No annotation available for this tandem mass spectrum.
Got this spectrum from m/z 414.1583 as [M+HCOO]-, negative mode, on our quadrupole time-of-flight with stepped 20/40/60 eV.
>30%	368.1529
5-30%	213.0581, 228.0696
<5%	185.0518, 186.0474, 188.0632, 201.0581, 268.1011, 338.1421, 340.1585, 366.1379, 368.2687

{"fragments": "368.1529 C19H19FN5O2-; 228.0696 C11H7FN5-; 213.0581 C11H6FN4-", "formula": "C19H20FN5O2", "smiles": "OC1C2CC(CNc3ccc4nnc(-c5ccc(F)cc5)n4n3)C(C2)C1O"}
